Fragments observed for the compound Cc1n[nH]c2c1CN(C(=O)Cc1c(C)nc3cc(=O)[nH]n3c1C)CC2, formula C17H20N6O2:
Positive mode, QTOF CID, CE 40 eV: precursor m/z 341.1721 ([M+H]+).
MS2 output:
strong (>30%): 121.0763 [C7H9N2+] 136.0879 [C7H10N3+] 176.0831 [C9H10N3O+]
medium (5-30%): 94.0656 [C6H8N+] 109.0765 [C6H9N2+] 124.0509 138.0997 148.0864 [C8H10N3+] 178.0989 [C9H12N3O+] 204.0775 [C10H10N3O2+]
weak (<5%): 221.1080 341.1708 [C17H21N6O2+]
